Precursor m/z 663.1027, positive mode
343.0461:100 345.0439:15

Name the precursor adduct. [2M+Na]+. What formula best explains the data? C15H13ClN2O4. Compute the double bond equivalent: 10. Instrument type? Bruker timsTOF Pro 2. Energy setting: 20 eV. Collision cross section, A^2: 241.9.
